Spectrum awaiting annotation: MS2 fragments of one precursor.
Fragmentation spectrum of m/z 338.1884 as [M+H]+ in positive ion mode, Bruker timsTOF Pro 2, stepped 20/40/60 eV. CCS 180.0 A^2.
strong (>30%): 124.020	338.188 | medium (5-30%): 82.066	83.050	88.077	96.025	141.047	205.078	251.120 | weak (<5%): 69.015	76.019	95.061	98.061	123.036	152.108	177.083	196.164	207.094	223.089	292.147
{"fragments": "251.120 C13H16FN2O2+, 205.078 C11H10FN2O+, 141.047 C6H6FN2O+, 124.020 C6H3FNO+, 96.025 C5H3FN+, 88.077 C4H10NO+, 83.050 C5H7O+, 82.066 C5H8N+", "formula": "C17H24FN3O3", "rdbe": "7", "smiles": "CCOC1CC(CNC(=O)c2ccncc2F)(N2CCOCC2)C1", "name": "N-{[3-ethoxy-1-(morpholin-4-yl)cyclobutyl]methyl}-3-fluoropyridine-4-carboxamide"}
